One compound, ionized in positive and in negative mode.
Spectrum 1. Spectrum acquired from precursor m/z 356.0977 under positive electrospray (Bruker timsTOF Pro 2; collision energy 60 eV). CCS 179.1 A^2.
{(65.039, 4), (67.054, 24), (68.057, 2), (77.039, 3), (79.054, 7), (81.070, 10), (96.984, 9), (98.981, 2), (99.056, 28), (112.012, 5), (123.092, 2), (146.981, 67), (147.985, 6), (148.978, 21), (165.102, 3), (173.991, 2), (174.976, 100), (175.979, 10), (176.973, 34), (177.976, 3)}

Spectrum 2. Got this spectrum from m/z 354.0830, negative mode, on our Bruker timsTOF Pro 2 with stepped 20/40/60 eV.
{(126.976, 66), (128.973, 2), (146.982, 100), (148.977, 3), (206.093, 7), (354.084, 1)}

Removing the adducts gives 355.0904 from 356.0977 as [M+H]+, 355.0903 from 354.0830 as [M-H]-.
Elemental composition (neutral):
C16H16ClF2N3O2
Exercise: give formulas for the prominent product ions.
from the [M+H]+ precursor, 174.976 C7H2ClF2O+, 146.981 C6H2ClF2+, 99.056 C4H7N2O+, 81.070 C6H9+, 67.054 C5H7+
Proposed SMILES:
Cc1nnc(CC2CCC(NC(=O)c3cc(F)c(Cl)cc3F)C2)o1
